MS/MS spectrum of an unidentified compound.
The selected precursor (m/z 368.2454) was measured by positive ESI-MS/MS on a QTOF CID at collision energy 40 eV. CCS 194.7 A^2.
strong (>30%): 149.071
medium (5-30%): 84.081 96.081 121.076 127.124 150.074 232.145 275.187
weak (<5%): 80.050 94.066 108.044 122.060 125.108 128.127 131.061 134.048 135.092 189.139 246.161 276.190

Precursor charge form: [M+H]+
neutral_monoisotopic_mass: 367.2372
State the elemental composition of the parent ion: C21H30N5O+
List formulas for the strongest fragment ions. 149.071 C8H9N2O+, 121.076 C7H9N2+, 84.081 C5H10N+
What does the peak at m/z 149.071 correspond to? C8H9N2O+
Neutral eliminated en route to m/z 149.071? C13H21N3
Structurally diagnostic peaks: 84.081 = tetrahydropyridinium (piperidine type)
What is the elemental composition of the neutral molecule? C21H29N5O
Anyone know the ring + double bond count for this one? 10
Identify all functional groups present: amide; tertiary amine; pyridine; piperidine; pyrazole
Structural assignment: CN(C(=O)C1CC1c1cnn(C)c1)C1CCN(CCc2ccncc2)CC1
